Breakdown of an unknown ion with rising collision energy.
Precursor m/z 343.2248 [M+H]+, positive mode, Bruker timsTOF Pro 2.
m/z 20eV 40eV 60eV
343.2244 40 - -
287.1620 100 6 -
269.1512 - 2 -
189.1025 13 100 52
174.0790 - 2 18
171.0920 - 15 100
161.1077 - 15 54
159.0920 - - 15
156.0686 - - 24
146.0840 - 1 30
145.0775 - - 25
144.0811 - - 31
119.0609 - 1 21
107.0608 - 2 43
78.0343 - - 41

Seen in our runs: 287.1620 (C14H19N6O+) tops the low-energy scan, 171.0920 (C11H11N2+) tops the high-energy scan.
Q: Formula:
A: C18H26N6O
Q: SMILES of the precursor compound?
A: c1(CNC(=O)C2CN(c3ccccn3)CC2C)ncnn1C(C)(C)C
